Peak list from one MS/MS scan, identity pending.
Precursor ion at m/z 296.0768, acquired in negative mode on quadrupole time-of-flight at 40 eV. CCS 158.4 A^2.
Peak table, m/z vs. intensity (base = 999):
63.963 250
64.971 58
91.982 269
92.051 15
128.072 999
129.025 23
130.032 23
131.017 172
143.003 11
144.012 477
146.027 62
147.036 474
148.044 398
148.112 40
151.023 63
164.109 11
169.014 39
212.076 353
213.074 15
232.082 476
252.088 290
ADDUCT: [M-H]-
FRAGMENTS: 252.088 C10H16F2NO2S-; 212.076 C10H14NO2S-; 148.044 C5H10NO2S-; 147.036 C5H9NO2S-; 144.012 C5H6NO2S-; 128.072 C6H10NO2-; 91.982 CH2NO2S-; 63.963 O2S-
NEUTRAL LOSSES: CO2 (carbon dioxide) to 252.088
FORMULA: C11H17F2NO4S
RDBE: 3
GROUPS: carboxylic acid; sulfonamide; piperidine
SMILES: O=C(O)C1CCCN(S(=O)(=O)CC2CC(F)(F)C2)C1
